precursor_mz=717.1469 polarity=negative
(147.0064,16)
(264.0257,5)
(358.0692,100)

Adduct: [2M-H]-
Neutral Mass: 359.0769
Formula: C19H12F3NO3
Fragments: 358.0692 C19H11F3NO3-; 147.0064 C6H2F3O-
Rdbe: 13
Smiles: c1(F)c(C(=O)Nc2ccccc2Oc2ccccc2)cc(F)c(F)c1O
Instrument: Bruker timsTOF Pro 2
Collision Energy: 60 eV
Ccs: 239.9
